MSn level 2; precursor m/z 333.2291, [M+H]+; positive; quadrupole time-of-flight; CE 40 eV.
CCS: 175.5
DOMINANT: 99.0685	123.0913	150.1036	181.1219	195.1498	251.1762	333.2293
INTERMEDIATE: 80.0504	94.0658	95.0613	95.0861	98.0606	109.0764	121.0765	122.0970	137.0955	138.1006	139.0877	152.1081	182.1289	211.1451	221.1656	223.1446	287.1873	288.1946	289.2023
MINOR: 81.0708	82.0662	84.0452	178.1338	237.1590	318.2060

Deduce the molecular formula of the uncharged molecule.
C18H28N4O2
Putative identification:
4-{3-[2-methyl-2-(1-methyl-1H-pyrazol-4-yl)morpholin-4-yl]propyl}oxane-4-carbonitrile
What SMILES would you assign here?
CC1(c2cnn(C)c2)CN(CCCC2(C#N)CCOCC2)CCO1
